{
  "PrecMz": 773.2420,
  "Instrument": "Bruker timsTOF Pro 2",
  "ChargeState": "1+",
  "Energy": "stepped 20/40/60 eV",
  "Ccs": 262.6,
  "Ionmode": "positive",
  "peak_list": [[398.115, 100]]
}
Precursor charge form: [2M+Na]+
Enter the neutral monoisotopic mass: 375.1253
Molecular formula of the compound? C18H21N3O4S
